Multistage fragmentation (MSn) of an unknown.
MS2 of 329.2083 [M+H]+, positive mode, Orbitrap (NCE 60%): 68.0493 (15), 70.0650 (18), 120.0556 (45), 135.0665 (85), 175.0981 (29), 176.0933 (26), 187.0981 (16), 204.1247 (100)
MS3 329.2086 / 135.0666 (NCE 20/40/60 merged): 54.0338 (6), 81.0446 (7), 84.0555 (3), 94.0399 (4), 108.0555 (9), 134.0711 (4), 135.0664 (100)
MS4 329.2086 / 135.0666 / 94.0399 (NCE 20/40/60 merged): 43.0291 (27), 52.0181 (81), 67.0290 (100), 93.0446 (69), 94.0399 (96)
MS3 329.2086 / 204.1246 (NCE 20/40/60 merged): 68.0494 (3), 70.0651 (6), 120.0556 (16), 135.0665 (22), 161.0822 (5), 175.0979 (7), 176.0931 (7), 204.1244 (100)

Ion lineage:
C17H25N6O+, minus C11H18N2O gives C6H7N4+, minus C2H3N gives C4H4N3+
C17H25N6O+, minus C7H11NO gives C10H14N5+
Question: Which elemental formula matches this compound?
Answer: C17H24N6O
Question: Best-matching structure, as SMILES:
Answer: CC1CCCC1NC(=O)N1CCC(Nc2ccc3nccn3n2)C1
